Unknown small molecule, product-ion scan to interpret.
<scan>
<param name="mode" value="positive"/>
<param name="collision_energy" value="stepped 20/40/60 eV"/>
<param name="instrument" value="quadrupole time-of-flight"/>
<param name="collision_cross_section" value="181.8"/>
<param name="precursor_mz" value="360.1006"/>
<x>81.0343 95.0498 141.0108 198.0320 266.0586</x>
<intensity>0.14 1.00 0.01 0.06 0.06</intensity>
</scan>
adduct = [M+H]+
neutral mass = 359.0924
precursor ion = C19H19ClNO4+
fragments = 266.0586 C13H13ClNO3+, 95.0498 C6H7O+, 81.0343 C5H5O+
formula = C19H18ClNO4
smiles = Cc1ccc(CN(Cc2ccco2)C(=O)COc2ccccc2Cl)o1
